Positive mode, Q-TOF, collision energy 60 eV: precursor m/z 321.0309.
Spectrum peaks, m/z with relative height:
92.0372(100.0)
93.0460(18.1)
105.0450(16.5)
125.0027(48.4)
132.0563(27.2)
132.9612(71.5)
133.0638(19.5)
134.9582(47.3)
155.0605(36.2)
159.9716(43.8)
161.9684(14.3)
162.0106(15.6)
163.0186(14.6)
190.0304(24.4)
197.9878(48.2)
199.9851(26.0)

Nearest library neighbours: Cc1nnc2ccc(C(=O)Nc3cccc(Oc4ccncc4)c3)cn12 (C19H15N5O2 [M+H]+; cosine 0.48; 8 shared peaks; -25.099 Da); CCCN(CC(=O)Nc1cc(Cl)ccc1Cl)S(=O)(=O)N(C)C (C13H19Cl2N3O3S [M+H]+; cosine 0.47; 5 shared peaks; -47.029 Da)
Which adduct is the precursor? [M+H]+
Molecular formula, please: C14H10Cl2N4O
The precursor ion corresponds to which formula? C14H11Cl2N4O+
Functional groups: amide; benzene ring; pyridine; aryl chloride
Propose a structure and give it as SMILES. Cc1nnc2ccc(C(=O)Nc3ccc(Cl)c(Cl)c3)cn12
